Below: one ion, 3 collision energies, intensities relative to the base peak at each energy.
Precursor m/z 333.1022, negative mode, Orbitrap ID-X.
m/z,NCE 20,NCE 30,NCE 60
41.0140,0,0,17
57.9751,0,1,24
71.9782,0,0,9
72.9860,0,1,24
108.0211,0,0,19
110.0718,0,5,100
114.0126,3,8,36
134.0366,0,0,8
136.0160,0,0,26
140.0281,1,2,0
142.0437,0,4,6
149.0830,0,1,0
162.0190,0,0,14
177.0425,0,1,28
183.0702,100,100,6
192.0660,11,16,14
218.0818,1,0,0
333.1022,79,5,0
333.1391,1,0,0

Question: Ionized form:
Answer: [M-H]-
Question: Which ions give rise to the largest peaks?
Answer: 192.0660 C10H10NO3-; 183.0702 C7H11N4S-; 162.0190 C8H4NO3-; 114.0126 C3H4N3S-
Question: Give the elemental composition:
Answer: C15H18N4O3S
Question: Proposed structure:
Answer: COc1ccc(C(=O)N2CCN(c3nnc(C)s3)CC2)c(O)c1
